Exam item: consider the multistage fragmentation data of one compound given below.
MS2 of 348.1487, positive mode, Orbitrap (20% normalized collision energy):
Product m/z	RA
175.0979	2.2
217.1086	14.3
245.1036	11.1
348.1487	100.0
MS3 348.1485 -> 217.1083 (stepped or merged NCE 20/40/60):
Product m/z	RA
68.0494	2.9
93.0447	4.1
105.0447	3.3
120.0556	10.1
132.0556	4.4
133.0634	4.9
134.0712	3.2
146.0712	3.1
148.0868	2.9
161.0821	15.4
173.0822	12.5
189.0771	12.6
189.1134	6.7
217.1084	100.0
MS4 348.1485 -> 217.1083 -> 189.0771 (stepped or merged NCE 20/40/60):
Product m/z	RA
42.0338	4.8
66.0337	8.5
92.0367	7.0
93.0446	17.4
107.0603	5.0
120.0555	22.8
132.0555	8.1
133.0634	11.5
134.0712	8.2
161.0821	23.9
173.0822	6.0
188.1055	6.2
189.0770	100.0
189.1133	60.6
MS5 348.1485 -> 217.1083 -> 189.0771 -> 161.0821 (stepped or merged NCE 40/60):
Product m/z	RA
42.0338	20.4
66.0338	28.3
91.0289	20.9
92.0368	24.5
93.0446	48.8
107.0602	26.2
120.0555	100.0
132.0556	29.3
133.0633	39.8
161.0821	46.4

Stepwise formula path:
C16H22N5O2S+ -(C5H9NOS)-> C11H13N4O+ -(C2H4)-> C9H9N4O+ -(CO)-> C8H9N4+
Question: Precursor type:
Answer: [M+H]+
Question: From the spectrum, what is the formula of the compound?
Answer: C16H21N5O2S
Question: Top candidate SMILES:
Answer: Cc1cc2c(N3CCOC(C(=O)N4CCSCC4)C3)nccn2n1
